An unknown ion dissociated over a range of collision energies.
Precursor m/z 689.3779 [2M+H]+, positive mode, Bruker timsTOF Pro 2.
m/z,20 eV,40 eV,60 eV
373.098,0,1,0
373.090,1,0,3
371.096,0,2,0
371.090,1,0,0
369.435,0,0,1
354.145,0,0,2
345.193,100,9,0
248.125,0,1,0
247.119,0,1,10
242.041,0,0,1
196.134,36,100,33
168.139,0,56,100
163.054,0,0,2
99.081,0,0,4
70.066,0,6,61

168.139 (C10H18NO+) becomes the base peak at high energy, while 345.193 (C18H25N4O3+) holds that role at low energy.
Identify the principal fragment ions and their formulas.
345.193 C18H25N4O3+, 196.134 C11H18NO2+, 168.139 C10H18NO+, 70.066 C4H8N+
What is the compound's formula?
C18H24N4O3
Report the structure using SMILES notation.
CC(C)(C)CC(=O)N1CCCC1C(=O)Nc1ccc2[nH]c(=O)[nH]c2c1
Substance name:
1-(3,3-dimethylbutanoyl)-N-(2-oxo-2,3-dihydro-1H-1,3-benzodiazol-5-yl)pyrrolidine-2-carboxamide
